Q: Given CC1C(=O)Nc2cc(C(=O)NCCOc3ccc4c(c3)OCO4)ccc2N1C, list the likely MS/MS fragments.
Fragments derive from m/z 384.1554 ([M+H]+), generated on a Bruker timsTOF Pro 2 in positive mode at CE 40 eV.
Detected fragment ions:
<peaks>
203.0820(100) <C11H11N2O2+>,
246.1241(55) <C13H16N3O2+>,
160.0635(13) <C9H8N2O+>,
175.0869(9) <C10H11N2O+>,
231.1006(2),
174.0794(2) <C10H10N2O+>
</peaks>
